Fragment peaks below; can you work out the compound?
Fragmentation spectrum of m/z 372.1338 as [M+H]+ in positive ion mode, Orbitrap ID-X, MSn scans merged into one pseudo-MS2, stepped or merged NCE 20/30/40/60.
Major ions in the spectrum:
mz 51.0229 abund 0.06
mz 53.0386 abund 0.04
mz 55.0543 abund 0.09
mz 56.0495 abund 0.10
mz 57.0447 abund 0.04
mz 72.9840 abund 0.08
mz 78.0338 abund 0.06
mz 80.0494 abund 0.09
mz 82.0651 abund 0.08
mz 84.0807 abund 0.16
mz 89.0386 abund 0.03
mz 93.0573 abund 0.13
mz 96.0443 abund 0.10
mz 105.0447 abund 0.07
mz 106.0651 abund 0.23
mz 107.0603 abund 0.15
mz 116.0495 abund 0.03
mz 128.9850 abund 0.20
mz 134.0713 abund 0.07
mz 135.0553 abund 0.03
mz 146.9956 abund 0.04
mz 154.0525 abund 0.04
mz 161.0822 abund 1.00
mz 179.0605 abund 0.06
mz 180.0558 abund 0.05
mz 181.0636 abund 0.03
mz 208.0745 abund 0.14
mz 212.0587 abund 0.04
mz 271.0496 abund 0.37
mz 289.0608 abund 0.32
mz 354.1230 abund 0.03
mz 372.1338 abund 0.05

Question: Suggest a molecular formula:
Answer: C17H18ClN7O
Question: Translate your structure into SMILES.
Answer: O=C(Nc1cn[nH]c1-c1ccccn1)c1nn(C2CCNCC2)cc1Cl
